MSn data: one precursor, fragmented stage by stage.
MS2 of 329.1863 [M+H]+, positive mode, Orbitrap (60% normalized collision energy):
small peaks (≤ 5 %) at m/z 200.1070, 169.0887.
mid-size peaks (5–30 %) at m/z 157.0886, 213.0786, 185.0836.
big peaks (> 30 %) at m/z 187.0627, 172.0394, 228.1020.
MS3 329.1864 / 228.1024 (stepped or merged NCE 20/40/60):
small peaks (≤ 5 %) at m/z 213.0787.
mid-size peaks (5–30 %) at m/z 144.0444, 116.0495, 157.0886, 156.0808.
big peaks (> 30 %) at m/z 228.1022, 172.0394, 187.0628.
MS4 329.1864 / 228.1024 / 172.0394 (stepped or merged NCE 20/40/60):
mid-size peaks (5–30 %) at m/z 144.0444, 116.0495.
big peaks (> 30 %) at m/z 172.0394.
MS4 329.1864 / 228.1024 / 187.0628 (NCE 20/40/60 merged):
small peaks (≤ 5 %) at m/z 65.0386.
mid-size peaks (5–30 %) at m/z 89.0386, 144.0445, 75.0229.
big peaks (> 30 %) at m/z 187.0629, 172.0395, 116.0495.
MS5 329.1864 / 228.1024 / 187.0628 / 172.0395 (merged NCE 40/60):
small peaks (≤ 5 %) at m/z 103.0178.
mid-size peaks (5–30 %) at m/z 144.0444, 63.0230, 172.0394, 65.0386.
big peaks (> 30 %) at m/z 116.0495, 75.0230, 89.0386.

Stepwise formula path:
C19H25N2O3+, minus C5H11NO gives C14H14NO2+, minus C4H8 gives C10H6NO2+
C19H25N2O3+, minus C5H11NO gives C14H14NO2+, minus C3H5 gives C11H9NO2+, minus CH3 gives C10H6NO2+
1. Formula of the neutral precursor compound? C19H24N2O3
2. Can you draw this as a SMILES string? c1(C(=O)NCC(O)C2CC2)c(C)n(C2CC2)c2ccc(OC)cc12
